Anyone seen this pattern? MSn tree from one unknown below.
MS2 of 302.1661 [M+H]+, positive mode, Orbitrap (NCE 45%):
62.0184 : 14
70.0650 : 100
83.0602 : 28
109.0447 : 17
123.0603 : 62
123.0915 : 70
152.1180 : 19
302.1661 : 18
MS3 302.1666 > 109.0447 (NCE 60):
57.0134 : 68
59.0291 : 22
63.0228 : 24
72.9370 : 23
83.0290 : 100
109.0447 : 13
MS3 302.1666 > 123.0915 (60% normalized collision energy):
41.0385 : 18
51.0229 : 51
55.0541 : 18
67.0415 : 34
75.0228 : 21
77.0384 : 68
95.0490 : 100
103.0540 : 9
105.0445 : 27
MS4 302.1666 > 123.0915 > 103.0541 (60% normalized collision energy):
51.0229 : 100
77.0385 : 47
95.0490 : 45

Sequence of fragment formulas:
C17H21FN3O+ -(C10H15N3O)-> C7H6F+
C17H21FN3O+ -(C10H10FNO)-> C7H11N2+
FORMULA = C17H20FN3O
SMILES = Cc1nccn1CC1CN(C(=O)CCc2ccccc2F)C1
NAME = 3-(2-fluorophenyl)-1-{3-[(2-methyl-1H-imidazol-1-yl)methyl]azetidin-1-yl}propan-1-one
